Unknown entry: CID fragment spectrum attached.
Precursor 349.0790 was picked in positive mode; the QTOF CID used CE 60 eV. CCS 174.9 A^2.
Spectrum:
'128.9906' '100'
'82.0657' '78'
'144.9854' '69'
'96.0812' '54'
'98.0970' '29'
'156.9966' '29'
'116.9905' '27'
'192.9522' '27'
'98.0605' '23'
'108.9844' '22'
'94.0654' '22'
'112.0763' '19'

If [M+H]+ is correct, the neutral compound is 349.0790 - 1.0073 = 348.0717 Da.
119 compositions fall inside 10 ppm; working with C14H18ClFN2O3S (+1.9 ppm; RDBE 6).
Can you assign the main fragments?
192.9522 C6H3ClFO2S+, loss of C8H16N2O
128.9906 C6H3ClF+, loss of C8H16N2O3S
108.9844 C6H2Cl+, loss of C8H17FN2O3S
98.0970 C6H12N+, loss of C8H7ClFNO3S
98.0605 C5H8NO+, loss of C9H11ClFNO2S
96.0812 C6H10N+, loss of C8H9ClFNO3S
82.0657 C5H8N+, loss of C9H11ClFNO3S
Structural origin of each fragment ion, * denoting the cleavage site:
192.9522 *S(=O)(=O)c1c(F)cccc1Cl
128.9906 *c1c(F)cccc1Cl
108.9844 *c1cccc(Cl)c1*
98.0970 *C1CCN(C)CC1*
This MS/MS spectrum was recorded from CN1CCC2OCCN(S(=O)(=O)c3c(F)cccc3Cl)C2C1, which has the formula C14H18ClFN2O3S.
